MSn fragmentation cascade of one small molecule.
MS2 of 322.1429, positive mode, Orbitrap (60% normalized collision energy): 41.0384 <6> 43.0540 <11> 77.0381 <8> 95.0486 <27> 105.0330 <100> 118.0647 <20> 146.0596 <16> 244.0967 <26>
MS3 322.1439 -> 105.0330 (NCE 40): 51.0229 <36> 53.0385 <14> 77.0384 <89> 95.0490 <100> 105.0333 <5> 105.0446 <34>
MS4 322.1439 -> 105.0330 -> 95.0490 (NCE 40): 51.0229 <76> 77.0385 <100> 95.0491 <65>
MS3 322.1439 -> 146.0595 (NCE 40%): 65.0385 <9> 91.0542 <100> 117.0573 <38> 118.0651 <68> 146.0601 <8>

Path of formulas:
C20H20NO3+ -(C13H15NO2)-> C7H5O+
C20H20NO3+ -(C11H12O2)-> C9H8NO+
- Identify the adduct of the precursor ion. [M+H]+
- Molecular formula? C20H19NO3
- Chemotaxonomic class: Organooxygen compounds
- What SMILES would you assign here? Cc1c(C(=O)c2ccccc2)oc2cc(NC(=O)C(C)C)ccc12
